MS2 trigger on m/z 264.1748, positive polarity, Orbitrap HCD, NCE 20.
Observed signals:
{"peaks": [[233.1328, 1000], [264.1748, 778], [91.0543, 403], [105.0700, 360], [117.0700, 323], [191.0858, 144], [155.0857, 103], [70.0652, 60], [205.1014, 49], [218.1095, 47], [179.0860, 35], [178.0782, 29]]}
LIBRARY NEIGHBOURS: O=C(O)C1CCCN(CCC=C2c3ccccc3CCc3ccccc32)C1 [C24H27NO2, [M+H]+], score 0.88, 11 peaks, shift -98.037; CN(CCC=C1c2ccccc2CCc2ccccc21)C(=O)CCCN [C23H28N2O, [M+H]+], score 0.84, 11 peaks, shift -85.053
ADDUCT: [M+H]+
FORMULA: C19H21N
FRAGMENTS: 233.1328 C18H17+; 105.0700 C8H9+; 91.0543 C7H7+
SMILES: CNCCC=C1c2ccccc2CCc2ccccc21
NAME: nortriptyline
